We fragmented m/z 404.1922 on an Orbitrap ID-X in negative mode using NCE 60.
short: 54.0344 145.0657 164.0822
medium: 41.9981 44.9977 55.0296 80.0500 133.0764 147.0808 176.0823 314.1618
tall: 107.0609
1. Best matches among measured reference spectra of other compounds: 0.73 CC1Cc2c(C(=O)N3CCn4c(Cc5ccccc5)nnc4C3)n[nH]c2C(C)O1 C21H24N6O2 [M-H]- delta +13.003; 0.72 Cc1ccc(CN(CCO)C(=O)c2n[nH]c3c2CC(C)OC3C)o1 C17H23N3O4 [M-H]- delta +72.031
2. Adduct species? [M+HCOO]-
3. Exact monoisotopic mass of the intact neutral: 359.1957
4. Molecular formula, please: C18H25N5O3
5. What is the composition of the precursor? C19H26N5O5-
6. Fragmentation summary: 314.1618 C16H20N5O2-, 176.0823 C9H10N3O-, 133.0764 C8H9N2-, 107.0609 C6H7N2-, 80.0500 C5H6N-
7. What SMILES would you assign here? C1CN(C(=O)c2n[nH]c3c2CC(C)OC3C)CCC1(C)c1nc(C)no1
